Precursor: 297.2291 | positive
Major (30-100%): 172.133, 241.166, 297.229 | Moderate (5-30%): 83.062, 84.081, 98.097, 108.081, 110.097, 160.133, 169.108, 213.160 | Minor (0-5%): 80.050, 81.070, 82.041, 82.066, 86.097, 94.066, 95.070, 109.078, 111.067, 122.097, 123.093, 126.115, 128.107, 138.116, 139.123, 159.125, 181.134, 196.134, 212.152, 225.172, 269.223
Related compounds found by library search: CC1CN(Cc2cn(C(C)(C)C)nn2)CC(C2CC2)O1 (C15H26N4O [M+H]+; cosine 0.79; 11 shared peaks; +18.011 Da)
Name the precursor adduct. [M+H]+
Which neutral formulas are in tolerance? C8H28N10S (-0.3 ppm), C12H29FN4O3 (-1.8 ppm), C15H28N4O2 (+2.0 ppm), C10H29ClN8 (+4.9 ppm); 5 CHNOPSFCl formulas within 10 ppm
Deduce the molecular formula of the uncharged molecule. C15H28N4O2
State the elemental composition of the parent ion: C15H29N4O2+
Give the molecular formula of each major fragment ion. 241.166 C11H21N4O2+; 172.133 C9H18NO2+; 160.133 C8H18NO2+; 98.097 C6H12N+; 84.081 C5H10N+
Canonical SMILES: COCC1CN(Cc2cn(C(C)(C)C)nn2)CC(C)(C)O1
Instrument: Bruker timsTOF Pro 2
Which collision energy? stepped 20/40/60 eV
CCS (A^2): 176.8
